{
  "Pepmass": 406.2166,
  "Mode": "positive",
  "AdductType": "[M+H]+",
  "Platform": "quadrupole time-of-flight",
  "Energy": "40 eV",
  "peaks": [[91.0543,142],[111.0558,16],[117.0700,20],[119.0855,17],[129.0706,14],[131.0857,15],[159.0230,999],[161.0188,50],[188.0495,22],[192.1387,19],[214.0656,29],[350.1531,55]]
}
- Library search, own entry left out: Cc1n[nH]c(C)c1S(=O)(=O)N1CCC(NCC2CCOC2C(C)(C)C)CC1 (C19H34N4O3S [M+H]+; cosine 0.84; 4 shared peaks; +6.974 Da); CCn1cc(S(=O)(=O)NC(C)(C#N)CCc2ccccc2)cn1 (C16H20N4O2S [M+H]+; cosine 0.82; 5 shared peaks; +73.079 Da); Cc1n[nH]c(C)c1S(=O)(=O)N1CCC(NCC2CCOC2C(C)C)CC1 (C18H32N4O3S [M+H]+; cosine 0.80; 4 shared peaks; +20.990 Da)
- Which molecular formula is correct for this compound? C21H31N3O3S
- Proposed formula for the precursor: C21H32N3O3S+
- Diagnostic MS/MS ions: 91.0543 = benzyl/tropylium
- Please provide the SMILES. Cc1nn(C(C)(C)C)c(C)c1S(=O)(=O)N1CC(OCCCc2ccccc2)C1
